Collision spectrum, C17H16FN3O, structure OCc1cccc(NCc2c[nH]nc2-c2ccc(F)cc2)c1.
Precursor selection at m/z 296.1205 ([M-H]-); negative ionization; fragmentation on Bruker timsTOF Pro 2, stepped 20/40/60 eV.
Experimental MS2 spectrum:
92.0513 : 27%; 104.0508 : 7% "C7H6N-"; 120.0455 : 2% "C7H6NO-"; 122.0608 : 100% "C7H8NO-"; 173.0526 : 4% "C10H6FN2-"; 174.0603 : 3% "C10H7FN2-"; 175.0670 : 2% "C10H8FN2-"; 296.1210 : 63% "C17H15FN3O-"
Ion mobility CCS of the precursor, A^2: 175.5
